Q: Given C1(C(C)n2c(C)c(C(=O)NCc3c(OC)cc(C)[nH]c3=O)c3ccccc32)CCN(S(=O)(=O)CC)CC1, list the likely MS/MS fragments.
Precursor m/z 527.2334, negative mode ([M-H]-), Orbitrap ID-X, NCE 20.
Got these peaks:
**major (above 30% of base peak)** 527.232 [C27H35N4O5S-], 376.169 [C19H26N3O3S-]
**minor (below 5%)** 150.056 [C8H8NO2-], 138.056 [C7H8NO2-], 173.072
